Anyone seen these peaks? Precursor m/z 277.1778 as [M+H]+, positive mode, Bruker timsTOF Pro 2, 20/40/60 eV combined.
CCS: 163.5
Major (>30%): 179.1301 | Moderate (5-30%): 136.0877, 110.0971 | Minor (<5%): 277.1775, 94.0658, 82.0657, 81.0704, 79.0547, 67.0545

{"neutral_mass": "276.1699", "formula": "C13H20N6O", "rdbe": "7", "smiles": "CCc1noc(CN2CCCC(Cn3cncn3)C2)n1"}
